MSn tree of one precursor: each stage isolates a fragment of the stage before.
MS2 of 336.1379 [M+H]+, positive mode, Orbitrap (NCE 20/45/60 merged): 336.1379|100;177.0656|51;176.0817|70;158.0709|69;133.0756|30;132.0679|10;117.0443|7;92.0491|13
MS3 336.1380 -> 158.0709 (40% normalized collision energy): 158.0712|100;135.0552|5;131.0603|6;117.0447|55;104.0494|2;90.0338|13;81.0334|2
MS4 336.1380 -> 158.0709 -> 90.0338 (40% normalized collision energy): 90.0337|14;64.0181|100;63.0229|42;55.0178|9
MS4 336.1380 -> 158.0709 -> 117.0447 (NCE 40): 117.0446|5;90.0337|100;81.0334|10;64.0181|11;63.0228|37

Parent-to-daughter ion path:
C16H22N3O3S+ -(C7H14O3S)-> C9H8N3+ -(C2H3N)-> C7H5N2+
FORMULA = C16H21N3O3S
SMILES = Cn1cnc2cc(C(=O)NS(=O)(=O)CC3CCCCC3)ccc21
